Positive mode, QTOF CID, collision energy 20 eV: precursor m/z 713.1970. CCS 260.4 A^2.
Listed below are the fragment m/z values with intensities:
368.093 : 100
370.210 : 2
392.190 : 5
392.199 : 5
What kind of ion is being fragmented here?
[2M+Na]+
Elemental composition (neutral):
C18H19NO4S
